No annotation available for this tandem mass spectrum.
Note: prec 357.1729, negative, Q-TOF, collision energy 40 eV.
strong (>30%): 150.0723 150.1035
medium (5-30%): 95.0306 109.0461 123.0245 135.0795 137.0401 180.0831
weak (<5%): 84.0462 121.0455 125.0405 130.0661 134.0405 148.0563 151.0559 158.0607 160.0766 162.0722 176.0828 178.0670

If [M-H]- is correct, the neutral compound is 357.1729 + 1.0073 = 358.1802 Da.
Taking C19H23FN4O2 from the 57 candidates at 10 ppm (-0.9 ppm error, RDBE 10).
Explained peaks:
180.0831 C10H11FNO-, loss of C9H11N3O
160.0766 C10H10NO-, loss of C9H12FN3O
150.1035 C8H12N3-, loss of C11H10FNO2
150.0723 C9H9FN-, loss of C10H13N3O2
135.0795 C9H11O-, loss of C10H11FN4O
109.0461 C7H6F-, loss of C12H16N4O2
95.0306 C6H4F-, loss of C13H18N4O2
Annotation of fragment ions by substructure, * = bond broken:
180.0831 *N1CCOC(c2cccc(F)c2)C1
160.0766 *c1cccc(C2CN(*)CCO2)c1
150.1035 *Nc1cnc(C(C)(C)C)nc1
109.0461 *C(*)c1cccc(F)c1
What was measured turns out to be n1cc(NC(=O)N2CCOC(c3cccc(F)c3)C2)cnc1C(C)(C)C, i.e. C19H23FN4O2.
